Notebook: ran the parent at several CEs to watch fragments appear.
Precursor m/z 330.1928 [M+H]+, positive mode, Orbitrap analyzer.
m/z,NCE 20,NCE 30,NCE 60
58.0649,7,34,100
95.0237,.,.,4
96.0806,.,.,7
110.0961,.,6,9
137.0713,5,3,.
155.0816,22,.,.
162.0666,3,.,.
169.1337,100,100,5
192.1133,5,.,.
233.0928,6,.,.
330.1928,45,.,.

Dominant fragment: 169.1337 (C9H17N2O+) at low energy, 58.0649 (C3H8N+) at high energy.
1. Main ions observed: 169.1337 C9H17N2O+; 58.0649 C3H8N+
2. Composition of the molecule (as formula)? C17H23N5O2
3. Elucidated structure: CC(=O)NCC1CCCN(Cc2noc(-c3cncc(C)c3)n2)C1
4. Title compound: N-[(1-{[5-(5-methylpyridin-3-yl)-1,2,4-oxadiazol-3-yl]methyl}piperidin-3-yl)methyl]acetamide
